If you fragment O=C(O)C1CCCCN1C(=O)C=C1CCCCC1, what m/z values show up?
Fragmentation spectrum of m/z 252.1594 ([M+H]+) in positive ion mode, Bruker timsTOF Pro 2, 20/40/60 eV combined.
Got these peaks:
strong (>30%): 123.082
medium (5-30%): 95.087 130.087
weak (<5%): 79.055 81.034 84.082
